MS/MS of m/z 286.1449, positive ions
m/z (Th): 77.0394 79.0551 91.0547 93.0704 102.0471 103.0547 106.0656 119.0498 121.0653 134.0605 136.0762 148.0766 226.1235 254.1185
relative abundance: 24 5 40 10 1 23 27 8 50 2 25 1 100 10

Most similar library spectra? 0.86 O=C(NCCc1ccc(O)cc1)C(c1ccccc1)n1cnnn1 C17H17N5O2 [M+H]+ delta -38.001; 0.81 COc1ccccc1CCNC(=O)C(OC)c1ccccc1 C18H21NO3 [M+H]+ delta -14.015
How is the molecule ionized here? [M+H]+
Formulas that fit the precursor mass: C11H25Cl2N3O (+0.5 ppm), C17H19NO3 (+4.0 ppm), C9H23N3O5S (+6.2 ppm), C12H25F2NS2 (-7.1 ppm), C14H23NO3S (-7.9 ppm); 23 CHNOPSFCl formulas within 10 ppm
What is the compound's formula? C17H19NO3
Characteristic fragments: 91.0547 = benzyl/tropylium; 77.0394 = phenyl
Give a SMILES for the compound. COC(C(=O)NCCc1ccccc1O)c1ccccc1
Instrument: Bruker timsTOF Pro 2
Which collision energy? 20/40/60 eV combined
Collision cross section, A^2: 162.3
